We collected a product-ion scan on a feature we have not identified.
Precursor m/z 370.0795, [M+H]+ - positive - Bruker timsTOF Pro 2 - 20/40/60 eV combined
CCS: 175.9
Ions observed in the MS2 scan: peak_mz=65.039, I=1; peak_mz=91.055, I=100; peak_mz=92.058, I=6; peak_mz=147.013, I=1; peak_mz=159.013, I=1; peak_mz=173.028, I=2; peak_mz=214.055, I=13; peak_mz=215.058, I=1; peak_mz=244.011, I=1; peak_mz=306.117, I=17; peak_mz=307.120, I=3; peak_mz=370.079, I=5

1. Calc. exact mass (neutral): 369.0714
2. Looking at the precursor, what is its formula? C16H18ClFN3O2S+
3. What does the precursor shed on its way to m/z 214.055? C7H8O2S
4. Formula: C16H17ClFN3O2S
5. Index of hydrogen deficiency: 9
6. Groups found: aniline nitrogen, sulfonamide, benzene ring, pyridine, piperazine, aryl fluoride, aryl chloride
7. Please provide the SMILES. c1ccc(CS(=O)(=O)N2CCN(c3ncc(Cl)cc3F)CC2)cc1
